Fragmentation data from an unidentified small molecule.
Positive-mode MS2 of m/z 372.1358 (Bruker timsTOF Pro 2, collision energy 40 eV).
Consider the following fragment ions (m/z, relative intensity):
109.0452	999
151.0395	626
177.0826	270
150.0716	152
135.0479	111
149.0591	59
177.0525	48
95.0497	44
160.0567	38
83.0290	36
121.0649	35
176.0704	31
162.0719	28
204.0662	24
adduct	[M+H]+
neutral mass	371.1281
precursor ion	C19H19FN3O4+
fragments	177.0826 C10H10FN2+; 176.0704 C10H10NO2+; 151.0395 C8H7O3+; 149.0591 C9H9O2+; 121.0649 C8H9O+; 109.0452 C7H6F+
formula	C19H18FN3O4
rdbe	12
groups	amide, methoxy, benzene ring, aryl fluoride
smiles	COc1ccc(C(N)=O)c(OC(C)c2nc(Cc3ccc(F)cc3)no2)c1
